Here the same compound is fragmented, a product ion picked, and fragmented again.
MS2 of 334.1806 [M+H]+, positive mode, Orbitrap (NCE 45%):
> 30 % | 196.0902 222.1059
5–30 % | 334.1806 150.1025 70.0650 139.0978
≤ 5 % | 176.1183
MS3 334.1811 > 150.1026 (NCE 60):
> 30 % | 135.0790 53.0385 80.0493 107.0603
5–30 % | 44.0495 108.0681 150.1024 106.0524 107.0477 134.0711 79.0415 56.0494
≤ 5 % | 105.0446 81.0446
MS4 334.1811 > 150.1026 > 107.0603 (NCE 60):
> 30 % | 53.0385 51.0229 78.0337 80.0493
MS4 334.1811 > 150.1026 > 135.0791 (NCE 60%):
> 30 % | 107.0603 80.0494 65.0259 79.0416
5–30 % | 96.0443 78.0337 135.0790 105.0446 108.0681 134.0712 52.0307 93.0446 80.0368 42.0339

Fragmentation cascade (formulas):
C15H24N7S+ -(C7H12N4S)-> C8H12N3+ -(C2H5N)-> C6H7N2+
C15H24N7S+ -(C7H12N4S)-> C8H12N3+ -(CH3)-> C7H9N3+
What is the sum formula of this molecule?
C15H23N7S
Proposed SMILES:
CCc1cc(N2CCN(CCn3nccn3)CC2)nc(SC)n1
Name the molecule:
4-ethyl-2-(methylsulfanyl)-6-{4-[2-(2H-1,2,3-triazol-2-yl)ethyl]piperazin-1-yl}pyrimidine
